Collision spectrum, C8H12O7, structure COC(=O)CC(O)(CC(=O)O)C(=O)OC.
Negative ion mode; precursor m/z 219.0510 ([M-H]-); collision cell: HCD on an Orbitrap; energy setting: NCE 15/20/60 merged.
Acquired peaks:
41.0029 689 C2HO-
73.0291 216 C3H5O2-
101.0242 132 C4H5O3-
111.0085 350 C5H3O3-
115.0399 541 C5H7O3-
125.0241 202 C6H5O3-
143.0349 999 C6H7O4-
157.0505 739 C7H9O4-
